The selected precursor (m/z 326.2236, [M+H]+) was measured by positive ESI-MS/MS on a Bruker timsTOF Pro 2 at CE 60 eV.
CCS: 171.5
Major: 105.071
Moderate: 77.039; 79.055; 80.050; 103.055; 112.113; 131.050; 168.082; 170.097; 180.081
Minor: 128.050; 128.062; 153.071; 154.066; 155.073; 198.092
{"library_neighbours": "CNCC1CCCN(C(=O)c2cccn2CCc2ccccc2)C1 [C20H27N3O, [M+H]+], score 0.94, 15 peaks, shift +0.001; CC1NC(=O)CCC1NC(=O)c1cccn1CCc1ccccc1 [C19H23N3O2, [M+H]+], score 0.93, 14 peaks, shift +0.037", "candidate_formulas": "C12H29ClFN7 (+1.9 ppm), C20H27N3O (+2.8 ppm), C12H31N5O3S (+4.8 ppm), C15H27F4N3 (+6.8 ppm); 15 CHNOPSFCl formulas within 10 ppm", "formula": "C20H27N3O", "fragments": "105.071 C8H9+; 103.055 C8H7+; 79.055 C6H7+", "smiles": "CC(N)C1CCCN(C(=O)c2cccn2CCc2ccccc2)C1", "name": "1-{1-[1-(2-phenylethyl)-1H-pyrrole-2-carbonyl]piperidin-3-yl}ethan-1-amine"}
